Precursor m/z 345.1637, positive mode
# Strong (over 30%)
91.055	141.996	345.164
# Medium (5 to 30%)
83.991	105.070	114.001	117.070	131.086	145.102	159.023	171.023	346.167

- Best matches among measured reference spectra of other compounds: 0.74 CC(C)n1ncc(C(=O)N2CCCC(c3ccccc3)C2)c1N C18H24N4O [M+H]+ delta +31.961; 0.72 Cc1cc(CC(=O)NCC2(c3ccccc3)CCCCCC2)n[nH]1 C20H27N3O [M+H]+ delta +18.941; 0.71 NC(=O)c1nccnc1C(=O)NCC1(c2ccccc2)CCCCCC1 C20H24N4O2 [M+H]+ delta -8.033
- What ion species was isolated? [M+H]+
- Formula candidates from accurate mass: C19H24N2O2S (+1.7 ppm), C16H22F2N2O4 (+4.8 ppm), C21H25ClO2 (+6.1 ppm), C15H28Cl2F2N2 (-9.7 ppm); 63 CHNOPSFCl formulas within 10 ppm
- Assigned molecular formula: C19H24N2O2S
- Precursor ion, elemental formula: C19H25N2O2S+
- What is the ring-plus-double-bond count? 9
- Substructures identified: amide, alcohol, benzene ring, pyrrolidine, thiazole
- Any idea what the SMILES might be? CCC1(CCc2ccccc2)CCCN1C(=O)c1csc(CO)n1
- Instrument: Bruker timsTOF Pro 2
- Which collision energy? 20/40/60 eV combined
- CCS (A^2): 175.4
